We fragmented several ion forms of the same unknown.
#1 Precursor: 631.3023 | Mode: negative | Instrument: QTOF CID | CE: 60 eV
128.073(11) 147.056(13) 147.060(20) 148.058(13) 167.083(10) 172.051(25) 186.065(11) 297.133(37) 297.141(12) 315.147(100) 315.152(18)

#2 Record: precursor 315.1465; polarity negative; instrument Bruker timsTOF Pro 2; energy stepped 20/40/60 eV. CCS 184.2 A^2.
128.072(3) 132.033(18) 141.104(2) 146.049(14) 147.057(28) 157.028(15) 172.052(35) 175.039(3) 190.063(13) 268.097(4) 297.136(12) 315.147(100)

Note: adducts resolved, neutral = 316.1548 from 631.3023 as [2M-H]-; 316.1538 from 315.1465 as [M-H]-.
{"formula": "C16H20N4O3", "fragments": "from the [M-H]- precursor, 190.063 C9H8N3O2-, 172.052 C9H6N3O-, 147.057 C8H7N2O-, 146.049 C8H6N2O-, 132.033 C7H4N2O-", "smiles": "CNC(=O)C1(NC(=O)c2ccc3[nH]c(=O)n(C)c3c2)CCCC1"}
